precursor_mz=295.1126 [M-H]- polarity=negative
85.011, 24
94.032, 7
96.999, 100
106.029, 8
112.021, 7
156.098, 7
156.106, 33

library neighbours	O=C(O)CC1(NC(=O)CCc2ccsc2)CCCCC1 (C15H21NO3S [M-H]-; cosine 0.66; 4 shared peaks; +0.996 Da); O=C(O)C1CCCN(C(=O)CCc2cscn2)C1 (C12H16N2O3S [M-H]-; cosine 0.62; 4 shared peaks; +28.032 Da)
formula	C14H20N2O3S
smiles	CC1CCC(NC(=O)CCc2cscn2)(C(=O)O)CC1
instrument	Bruker timsTOF Pro 2
collision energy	60 eV
ccs	172.0
